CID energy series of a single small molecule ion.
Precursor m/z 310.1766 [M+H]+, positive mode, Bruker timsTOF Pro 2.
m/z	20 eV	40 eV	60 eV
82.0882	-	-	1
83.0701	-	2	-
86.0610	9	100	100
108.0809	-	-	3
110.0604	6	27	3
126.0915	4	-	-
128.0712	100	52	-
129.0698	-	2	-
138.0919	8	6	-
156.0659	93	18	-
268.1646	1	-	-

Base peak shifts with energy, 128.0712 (C6H10NO2+) first, then 86.0610 (C4H8NO+) at the top of the ramp.
{"formula": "C15H23N3O4", "smiles": "CCc1noc(CC)c1CNC(=O)C1COCCN1C(C)=O"}
